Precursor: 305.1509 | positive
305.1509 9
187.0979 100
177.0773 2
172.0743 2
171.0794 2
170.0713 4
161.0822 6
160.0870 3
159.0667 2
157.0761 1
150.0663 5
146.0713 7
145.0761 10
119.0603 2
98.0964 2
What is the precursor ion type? [M+H]+. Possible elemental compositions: C17H16N6 (-0.1 ppm), C14H25O5P (-1.1 ppm), C14H25FN2S2 (-2.3 ppm), C14H17FN6O (-3.8 ppm); 15 CHNOPSFCl formulas within 5 ppm. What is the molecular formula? C17H16N6. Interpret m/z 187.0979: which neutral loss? C7H6N2. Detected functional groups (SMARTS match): benzene ring; imidazole; pyrazole. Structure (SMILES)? c12cc(C)nn1ccnc2N1CC(n2cnc3ccccc32)C1. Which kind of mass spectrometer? Orbitrap ID-X. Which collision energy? NCE 30.
